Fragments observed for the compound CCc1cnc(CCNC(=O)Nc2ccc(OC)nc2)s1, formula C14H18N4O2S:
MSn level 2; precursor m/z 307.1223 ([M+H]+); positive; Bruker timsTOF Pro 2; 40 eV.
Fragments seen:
over 30%: 128.053, 140.053, 151.051 | 5 to 30%: 87.026, 119.025, 125.071, 136.027, 157.079, 183.059 | up to 5%: 123.056, 125.030, 142.049
